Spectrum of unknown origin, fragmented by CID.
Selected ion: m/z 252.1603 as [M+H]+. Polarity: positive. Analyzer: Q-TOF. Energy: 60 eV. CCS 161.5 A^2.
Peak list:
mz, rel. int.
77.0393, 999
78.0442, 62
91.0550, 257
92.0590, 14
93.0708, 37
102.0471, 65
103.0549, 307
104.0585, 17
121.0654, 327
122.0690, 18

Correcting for [M+H]+, the parent compound comes out at 252.1603 - 1.0073 = 251.1530 Da.
The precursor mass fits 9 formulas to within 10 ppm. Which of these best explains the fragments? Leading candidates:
C14H21NO3 +3.5 ppm, 95%
C12H18FN5 -6.4 ppm, 95%
C8H22N5O2P +7.6 ppm, 8%
C7H18FN7O2 +9.6 ppm, 38%
Explained-intensity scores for C14H21NO3 and C12H18FN5 are indistinguishable; the molecular formula is C14H21NO3 (+3.5 ppm, RDBE 5).
Annotated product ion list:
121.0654 C8H9O+, loss of C6H13NO2
103.0549 C8H7+, loss of C6H15NO3
102.0471 C8H6+, loss of C6H16NO3
93.0708 C7H9+, loss of C7H13NO3
91.0550 C7H7+, loss of C7H15NO3; benzyl/tropylium
77.0393 C6H5+, loss of C8H17NO3; phenyl
Which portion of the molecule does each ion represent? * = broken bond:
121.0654 *Cc1ccc(C)c(O)c1
103.0549 *Cc1ccc(C)c(*)c1
102.0471 *Cc1ccc(C)c(*)c1
93.0708 *c1ccc(C)c(*)c1
Candidate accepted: Cc1ccc(CNC2(CCO)CCOC2)cc1O, C14H21NO3.
